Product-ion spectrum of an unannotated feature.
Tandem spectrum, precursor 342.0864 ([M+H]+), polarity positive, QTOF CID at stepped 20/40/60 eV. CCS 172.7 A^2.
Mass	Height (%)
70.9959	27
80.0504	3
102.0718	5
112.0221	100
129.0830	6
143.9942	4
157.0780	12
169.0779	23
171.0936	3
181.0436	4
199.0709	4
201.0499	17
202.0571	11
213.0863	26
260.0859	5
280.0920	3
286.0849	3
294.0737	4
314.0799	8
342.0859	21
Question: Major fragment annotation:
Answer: 213.0863 C10H14FN2S+, 201.0499 C8H10FN2OS+, 199.0709 C9H12FN2S+, 181.0436 C8H9N2OS+, 157.0780 C7H10FN2O+, 129.0830 C6H10FN2+, 102.0718 C5H9FN+
Question: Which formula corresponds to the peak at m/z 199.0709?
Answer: C9H12FN2S+
Question: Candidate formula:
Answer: C13H16FN5OS2
Question: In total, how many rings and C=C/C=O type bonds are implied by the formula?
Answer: 8
Question: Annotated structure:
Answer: O=C(NCC1CC(F)CN1Cc1csc(C)n1)c1cnns1
